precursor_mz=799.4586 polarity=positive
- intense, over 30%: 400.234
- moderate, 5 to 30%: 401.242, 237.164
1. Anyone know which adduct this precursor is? [2M+H]+
2. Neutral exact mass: 399.2270
3. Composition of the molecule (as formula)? C21H29N5O3
4. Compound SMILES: O=C(NCc1cccc(OCCN2CCOCC2)c1)NC1CCc2[nH]ncc2C1
5. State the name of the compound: 1-({3-[2-(morpholin-4-yl)ethoxy]phenyl}methyl)-3-(4,5,6,7-tetrahydro-1H-indazol-5-yl)urea
6. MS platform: Bruker timsTOF Pro 2
7. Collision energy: 40 eV
8. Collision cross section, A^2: 267.8
